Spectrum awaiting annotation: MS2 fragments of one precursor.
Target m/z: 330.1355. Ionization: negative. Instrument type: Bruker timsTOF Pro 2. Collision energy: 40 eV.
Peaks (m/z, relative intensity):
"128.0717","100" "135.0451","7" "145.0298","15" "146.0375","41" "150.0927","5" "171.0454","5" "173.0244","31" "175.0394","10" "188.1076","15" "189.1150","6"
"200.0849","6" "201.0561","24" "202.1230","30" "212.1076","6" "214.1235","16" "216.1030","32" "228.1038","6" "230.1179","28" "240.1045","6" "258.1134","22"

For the [M-H]- case the neutral comes to 330.1355 + 1.0073 = 331.1428 Da.
Candidate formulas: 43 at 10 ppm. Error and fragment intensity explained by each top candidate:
C11H21N7O3S +0.4 ppm, 91%
C9H23FN5O5P +2.1 ppm, 95%
C18H21NO5 +2.4 ppm, 100%
C16H23F2NO2S +3.1 ppm, 94%
C16H18FN5O2 -5.1 ppm, 94%
Final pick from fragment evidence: C18H21NO5, at +2.4 ppm, RDBE 9.
What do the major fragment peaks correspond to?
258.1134 C15H16NO3-, loss of C3H4O2
230.1179 C14H16NO2-, loss of C4H4O3
216.1030 C13H14NO2-, loss of C5H6O3
214.1235 C14H16NO-, loss of C4H4O4
202.1230 C13H16NO-, loss of C5H4O4
201.0561 C12H9O3-, loss of C6H11NO2
173.0244 C10H5O3-, loss of C8H15NO2
146.0375 C9H6O2-, loss of C9H14NO3
128.0717 C6H10NO2-, loss of C12H10O3
Solution: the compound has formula C18H21NO5 and SMILES O=C(O)C1CCCCN1C(=O)C1CC1c1ccc2c(c1)OCCO2.
